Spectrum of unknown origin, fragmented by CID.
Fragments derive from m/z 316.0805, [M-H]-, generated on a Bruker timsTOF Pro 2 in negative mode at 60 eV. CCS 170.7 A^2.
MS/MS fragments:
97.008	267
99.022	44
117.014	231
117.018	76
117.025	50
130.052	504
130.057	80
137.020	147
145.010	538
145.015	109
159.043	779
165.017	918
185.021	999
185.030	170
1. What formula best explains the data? C14H14F3NO4
2. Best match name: 4-{2-[3-(trifluoromethyl)phenyl]acetyl}morpholine-3-carboxylic acid
3. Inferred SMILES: FC(F)(F)c1cccc(CC(=O)N2CCOCC2C(=O)O)c1
